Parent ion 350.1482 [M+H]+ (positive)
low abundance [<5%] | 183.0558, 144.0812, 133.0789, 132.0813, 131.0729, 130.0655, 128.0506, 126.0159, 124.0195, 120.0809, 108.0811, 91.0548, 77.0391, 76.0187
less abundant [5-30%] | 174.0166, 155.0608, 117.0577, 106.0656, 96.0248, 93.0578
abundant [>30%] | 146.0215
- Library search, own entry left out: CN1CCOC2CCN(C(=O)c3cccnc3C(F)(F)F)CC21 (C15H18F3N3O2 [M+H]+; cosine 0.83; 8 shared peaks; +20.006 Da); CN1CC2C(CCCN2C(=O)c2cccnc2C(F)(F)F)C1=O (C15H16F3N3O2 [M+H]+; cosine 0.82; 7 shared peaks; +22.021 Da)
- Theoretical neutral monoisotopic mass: 349.1402
- Formulas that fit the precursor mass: C18H18F3N3O (+2.1 ppm), C14H25FN3O2PS (+5.8 ppm), C14H24ClF4NO2 (-6.4 ppm), C9H22ClF2N7O3 (-9.0 ppm); 61 CHNOPSFCl formulas within 10 ppm
- Top-ranked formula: C18H18F3N3O
- Fragment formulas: 174.0166 C7H3F3NO+; 155.0608 C10H7N2+; 146.0215 C6H3F3N+; 132.0813 C9H10N+; 117.0577 C8H7N+; 108.0811 C7H10N+; 106.0656 C7H8N+; 93.0578 C6H7N+
- Please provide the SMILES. C1CN(C(=O)c2cccnc2C(F)(F)F)CC1N(C)c1ccccc1
- MS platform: Bruker timsTOF Pro 2
- Energy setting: 60 eV
- CCS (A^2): 171.8
